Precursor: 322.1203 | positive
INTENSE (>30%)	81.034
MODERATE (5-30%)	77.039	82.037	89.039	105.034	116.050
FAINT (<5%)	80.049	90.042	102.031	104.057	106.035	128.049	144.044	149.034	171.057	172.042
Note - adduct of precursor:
[M+H]+
Top-ranked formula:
C18H15N3O3
Fragment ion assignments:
116.050 C8H6N+; 81.034 C5H5O+; 77.039 C6H5+
Groups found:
amide; nitrile; benzene ring; furan
Identify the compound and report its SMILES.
N#CCCN(Cc1ccco1)C(=O)c1cc(-c2ccccc2)on1
Instrument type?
Bruker timsTOF Pro 2
Collision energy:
60 eV
Collision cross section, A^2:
176.6
